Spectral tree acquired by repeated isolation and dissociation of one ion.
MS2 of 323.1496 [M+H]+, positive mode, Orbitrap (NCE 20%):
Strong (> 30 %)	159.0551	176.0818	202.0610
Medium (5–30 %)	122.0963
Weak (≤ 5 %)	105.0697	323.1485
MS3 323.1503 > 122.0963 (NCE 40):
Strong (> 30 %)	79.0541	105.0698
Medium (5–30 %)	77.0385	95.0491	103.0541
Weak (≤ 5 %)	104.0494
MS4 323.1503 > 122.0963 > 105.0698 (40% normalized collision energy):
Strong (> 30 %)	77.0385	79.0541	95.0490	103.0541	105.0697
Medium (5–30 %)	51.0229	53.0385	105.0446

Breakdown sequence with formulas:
C18H19N4O2+ -(C10H7N3O2)-> C8H12N+ -(H3N)-> C8H9+
- So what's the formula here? C18H18N4O2
- Annotated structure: O=C(NCCc1ccccc1)NCc1nccnc1-c1ccoc1
